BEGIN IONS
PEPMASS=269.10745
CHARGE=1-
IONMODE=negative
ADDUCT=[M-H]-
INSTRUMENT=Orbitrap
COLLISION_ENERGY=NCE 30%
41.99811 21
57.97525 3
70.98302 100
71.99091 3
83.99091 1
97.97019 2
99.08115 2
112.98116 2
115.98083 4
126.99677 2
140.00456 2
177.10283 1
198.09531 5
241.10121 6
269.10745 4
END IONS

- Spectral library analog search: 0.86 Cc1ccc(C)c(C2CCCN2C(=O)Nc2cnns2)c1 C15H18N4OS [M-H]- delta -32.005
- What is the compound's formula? C11H18N4O2S
- Are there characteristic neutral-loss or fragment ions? 41.99811 = cyanate
- Canonical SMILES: s1nncc1NC(=O)N1CCOCC1CC(C)C
